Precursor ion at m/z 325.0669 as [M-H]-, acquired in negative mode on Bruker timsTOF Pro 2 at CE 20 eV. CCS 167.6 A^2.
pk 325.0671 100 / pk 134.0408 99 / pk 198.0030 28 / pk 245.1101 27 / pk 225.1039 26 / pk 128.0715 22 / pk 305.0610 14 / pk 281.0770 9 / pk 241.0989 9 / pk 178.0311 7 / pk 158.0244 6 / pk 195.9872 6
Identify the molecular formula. C14H15FN2O4S
Best-matching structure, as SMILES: CC1(C(=O)O)CCCN1S(=O)(=O)Cc1cc(C#N)ccc1F
